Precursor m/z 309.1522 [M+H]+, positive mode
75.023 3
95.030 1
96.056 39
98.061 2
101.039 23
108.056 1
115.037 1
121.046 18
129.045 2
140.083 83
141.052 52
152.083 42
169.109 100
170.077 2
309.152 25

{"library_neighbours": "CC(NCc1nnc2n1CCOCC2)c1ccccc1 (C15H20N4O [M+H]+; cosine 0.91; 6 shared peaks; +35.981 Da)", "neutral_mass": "308.1449", "candidate_formulas": "C15H18F2N4O (+0.2 ppm), C12H19F3N4O2 (-3.5 ppm), C13H23F2N2O2P (-5.2 ppm), C16H27Cl2F (-8.0 ppm); 31 CHNOPSFCl formulas within 10 ppm", "formula": "C15H18F2N4O", "precursor_ion": "C15H19F2N4O+", "fragments": "169.109 C7H13N4O+, 141.052 C8H7F2+, 140.083 C6H10N3O+", "smiles": "CC(NCc1nnc2n1CCOCC2)c1ccc(F)cc1F", "instrument": "Bruker timsTOF Pro 2", "collision_energy": "20/40/60 eV combined", "ccs": "164.4"}
